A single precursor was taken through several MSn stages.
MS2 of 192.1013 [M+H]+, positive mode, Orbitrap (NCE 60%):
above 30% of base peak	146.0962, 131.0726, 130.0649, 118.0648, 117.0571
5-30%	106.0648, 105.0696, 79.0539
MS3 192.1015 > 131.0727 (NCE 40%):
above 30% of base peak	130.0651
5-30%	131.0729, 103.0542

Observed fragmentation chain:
C11H14NO2+ -(C2H5O2)-> C9H9N+
1. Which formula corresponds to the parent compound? C11H13NO2
2. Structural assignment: CC1CC(C(=O)O)c2ccccc2N1
3. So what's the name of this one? 2-methyl-1,2,3,4-tetrahydroquinoline-4-carboxylic acid
